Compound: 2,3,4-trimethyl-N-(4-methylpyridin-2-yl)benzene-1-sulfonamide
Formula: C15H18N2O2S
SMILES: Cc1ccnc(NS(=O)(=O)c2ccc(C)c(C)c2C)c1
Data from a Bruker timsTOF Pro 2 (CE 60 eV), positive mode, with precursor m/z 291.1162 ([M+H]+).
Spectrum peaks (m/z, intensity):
77.0397 15 C6H5+
78.0477 4
79.0553 3
80.0508 100 C5H6N+
81.0581 44
91.0554 58
92.0508 3 C6H6N+
93.0705 4
103.0553 16 C8H7+
104.0629 15 C8H8+
107.0615 4 C6H7N2+
108.0689 33 C6H8N2+
109.0775 2 C6H9N2+
115.0547 7
117.0702 9 C9H9+
119.0869 16 C9H11+
195.0925 13
209.1077 17
211.1245 3
223.1231 5
